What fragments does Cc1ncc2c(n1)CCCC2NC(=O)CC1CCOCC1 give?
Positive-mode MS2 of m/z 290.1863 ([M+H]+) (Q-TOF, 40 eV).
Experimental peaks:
(147.092 : 1.00) "C9H11N2+",(145.077 : 0.15) "C9H9N2+",(106.066 : 0.12) "C7H8N+",(79.055 : 0.08) "C6H7+",(164.119 : 0.05) "C9H14N3+",(83.050 : 0.03) "C5H7O+",(77.040 : 0.03) "C6H5+",(132.069 : 0.02) "C8H8N2+"
